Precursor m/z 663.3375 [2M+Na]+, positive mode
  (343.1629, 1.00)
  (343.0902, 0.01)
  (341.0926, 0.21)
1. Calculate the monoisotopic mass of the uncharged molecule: 320.1736
2. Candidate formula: C17H24N2O4
3. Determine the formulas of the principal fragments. 343.1629 C17H24N2NaO4+
4. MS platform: Bruker timsTOF Pro 2
5. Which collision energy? 20 eV
6. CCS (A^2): 248.6
